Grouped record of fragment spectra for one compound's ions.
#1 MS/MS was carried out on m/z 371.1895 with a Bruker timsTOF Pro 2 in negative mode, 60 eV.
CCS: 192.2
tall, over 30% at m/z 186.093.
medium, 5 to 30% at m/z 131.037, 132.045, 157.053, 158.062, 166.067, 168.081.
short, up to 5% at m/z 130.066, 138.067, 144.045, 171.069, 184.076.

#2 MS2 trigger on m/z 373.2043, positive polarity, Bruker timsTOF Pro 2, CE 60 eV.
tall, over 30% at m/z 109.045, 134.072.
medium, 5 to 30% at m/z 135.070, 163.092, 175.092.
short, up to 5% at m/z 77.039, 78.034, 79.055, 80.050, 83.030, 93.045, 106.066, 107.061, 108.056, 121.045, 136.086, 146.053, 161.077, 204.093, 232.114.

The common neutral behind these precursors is 372.1968 from 371.1895 as [M-H]-, 372.1970 from 373.2043 as [M+H]+.
Empirical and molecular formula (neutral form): C20H25FN4O2. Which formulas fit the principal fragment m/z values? from the [M+H]+ precursor, 175.092 C12H12F+, 163.092 C11H12F+, 134.072 C7H8N3+, 109.045 C7H6F+, 77.039 C6H5+. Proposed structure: COCc1nc2n(n1)CC(NC(=O)C1(c3ccccc3F)CCCC1)CC2.
